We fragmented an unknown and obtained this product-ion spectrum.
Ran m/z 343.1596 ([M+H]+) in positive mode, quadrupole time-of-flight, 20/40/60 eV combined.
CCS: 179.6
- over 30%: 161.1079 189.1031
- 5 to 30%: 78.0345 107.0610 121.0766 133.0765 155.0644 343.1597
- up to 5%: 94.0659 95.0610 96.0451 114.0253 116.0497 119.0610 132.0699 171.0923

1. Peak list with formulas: 189.1031 C11H13N2O+, 161.1079 C10H13N2+, 155.0644 C7H11N2S+, 133.0765 C8H9N2+, 121.0766 C7H9N2+, 107.0610 C6H7N2+, 96.0451 C5H6NO+, 78.0345 C5H4N+
2. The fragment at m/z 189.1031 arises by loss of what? C7H10N2S
3. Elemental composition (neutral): C18H22N4OS
4. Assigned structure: Cc1csc(N(C(=O)C2CCCN(c3ccccn3)C2)C2CC2)n1
5. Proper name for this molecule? N-cyclopropyl-N-(4-methyl-1,3-thiazol-2-yl)-1-(pyridin-2-yl)piperidine-3-carboxamide
